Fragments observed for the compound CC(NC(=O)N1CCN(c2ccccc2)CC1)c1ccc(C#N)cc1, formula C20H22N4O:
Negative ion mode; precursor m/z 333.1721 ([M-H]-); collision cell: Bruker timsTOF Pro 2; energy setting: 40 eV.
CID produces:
n,ProductMz,relative abundance
1,171.056,7
2,156.033,42
3,128.049,4
4,106.066,10
5,102.035,100
6,92.049,3
Collision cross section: 190.1
